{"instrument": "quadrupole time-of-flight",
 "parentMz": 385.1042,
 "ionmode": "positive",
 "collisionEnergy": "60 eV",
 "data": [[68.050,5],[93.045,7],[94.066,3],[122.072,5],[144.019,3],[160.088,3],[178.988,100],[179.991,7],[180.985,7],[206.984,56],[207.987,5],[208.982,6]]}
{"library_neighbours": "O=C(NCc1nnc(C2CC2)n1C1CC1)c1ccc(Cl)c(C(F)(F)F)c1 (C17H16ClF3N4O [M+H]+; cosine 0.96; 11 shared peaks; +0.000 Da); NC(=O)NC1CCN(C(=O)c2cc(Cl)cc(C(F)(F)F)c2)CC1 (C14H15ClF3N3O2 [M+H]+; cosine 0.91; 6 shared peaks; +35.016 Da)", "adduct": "[M+H]+", "candidate_formulas": "C17H16ClF3N4O (+1.2 ppm), C12H14ClFN10O2 (-1.2 ppm), C31H12 (+7.9 ppm); 176 CHNOPSFCl formulas within 10 ppm", "formula": "C17H16ClF3N4O", "fragments": "178.988 C7H3ClF3+; 144.019 C7H2N3O+; 122.072 C6H8N3+; 93.045 C5H5N2+", "groups": "amide; benzene ring; trifluoromethyl; aryl chloride", "smiles": "O=C(NCc1nnc(C2CC2)n1C1CC1)c1cc(Cl)cc(C(F)(F)F)c1"}
